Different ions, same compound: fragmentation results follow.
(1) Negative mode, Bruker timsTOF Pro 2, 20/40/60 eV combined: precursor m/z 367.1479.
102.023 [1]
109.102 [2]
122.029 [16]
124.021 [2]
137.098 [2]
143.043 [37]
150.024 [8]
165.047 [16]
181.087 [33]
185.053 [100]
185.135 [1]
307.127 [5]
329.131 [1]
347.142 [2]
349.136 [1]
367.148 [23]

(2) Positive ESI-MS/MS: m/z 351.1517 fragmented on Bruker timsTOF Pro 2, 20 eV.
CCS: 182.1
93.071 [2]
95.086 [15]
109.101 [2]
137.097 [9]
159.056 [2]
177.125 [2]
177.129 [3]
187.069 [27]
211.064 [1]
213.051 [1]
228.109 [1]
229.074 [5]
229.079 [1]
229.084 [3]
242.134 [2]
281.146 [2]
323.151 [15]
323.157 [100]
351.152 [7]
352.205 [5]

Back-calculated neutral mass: 368.1552 from 367.1479 as [M-H]-, 368.1550 from 351.1517 as [M+H-H2O]+.
Give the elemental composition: C18H22F2N2O4. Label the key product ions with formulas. from the [M+H-H2O]+ precursor, 323.157 C17H21F2N2O2+; 187.069 C8H9F2N2O+; 137.097 C9H13O+; 95.086 C7H11+. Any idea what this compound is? 1-{[(5-acetamido-2,4-difluorophenyl)carbamoyl]methyl}cycloheptane-1-carboxylic acid. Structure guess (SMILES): C(=O)(O)C1(CC(=O)Nc2cc(NC(C)=O)c(F)cc2F)CCCCCC1.
